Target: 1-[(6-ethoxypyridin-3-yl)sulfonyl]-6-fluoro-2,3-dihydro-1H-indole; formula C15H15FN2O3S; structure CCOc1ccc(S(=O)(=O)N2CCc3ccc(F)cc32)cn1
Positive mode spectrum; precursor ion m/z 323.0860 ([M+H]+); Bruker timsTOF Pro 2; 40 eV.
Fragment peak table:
95.0376,1.00; 137.0640,0.71; 136.0566,0.69; 160.0070,0.62; 123.0688,0.43; 109.0458,0.06; 77.0279,0.05; 112.0399,0.04
Ion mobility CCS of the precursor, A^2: 172.9
